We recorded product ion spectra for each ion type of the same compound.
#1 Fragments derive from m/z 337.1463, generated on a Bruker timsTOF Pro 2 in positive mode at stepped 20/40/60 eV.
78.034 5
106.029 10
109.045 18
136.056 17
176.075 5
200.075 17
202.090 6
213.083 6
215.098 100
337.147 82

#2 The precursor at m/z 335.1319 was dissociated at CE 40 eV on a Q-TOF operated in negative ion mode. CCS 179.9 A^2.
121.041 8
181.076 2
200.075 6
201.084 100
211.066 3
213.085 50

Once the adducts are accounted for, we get 336.1390 from 337.1463 as [M+H]+; 336.1392 from 335.1319 as [M-H]-.
Which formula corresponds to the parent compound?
C19H17FN4O
Interpreted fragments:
from the [M+H]+ precursor, 215.098 C13H12FN2+; 213.083 C13H10FN2+; 200.075 C12H9FN2+; 109.045 C7H6F+; 106.029 C6H4NO+
Q: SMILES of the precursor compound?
O=C(c1ccncc1)N1CCCC1c1nc(-c2ccccc2F)c[nH]1
